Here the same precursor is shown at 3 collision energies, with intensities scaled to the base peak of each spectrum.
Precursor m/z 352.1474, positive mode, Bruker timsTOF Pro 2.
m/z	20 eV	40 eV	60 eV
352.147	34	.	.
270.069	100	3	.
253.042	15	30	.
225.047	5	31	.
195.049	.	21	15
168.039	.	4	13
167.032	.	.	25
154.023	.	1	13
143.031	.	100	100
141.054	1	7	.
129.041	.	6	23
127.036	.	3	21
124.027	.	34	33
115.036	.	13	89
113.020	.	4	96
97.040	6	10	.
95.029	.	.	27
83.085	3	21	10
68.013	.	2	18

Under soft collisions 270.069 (C11H10F2N3O3+) leads; under hard collisions 143.031 (C7H5F2O+) leads.
- What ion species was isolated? [M+H]+
- Dominant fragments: 270.069 C11H10F2N3O3+, 253.042 C11H7F2N2O3+, 225.047 C10H7F2N2O2+, 168.039 C6H6N3O3+, 154.023 C5H4N3O3+, 143.031 C7H5F2O+, 127.036 C7H5F2+, 124.027 C5H4N2O2+
- MolecularFormula: C17H19F2N3O3
- Proposed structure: O=C(Cc1noc(COc2cc(F)cc(F)c2)n1)NC1CCCCC1
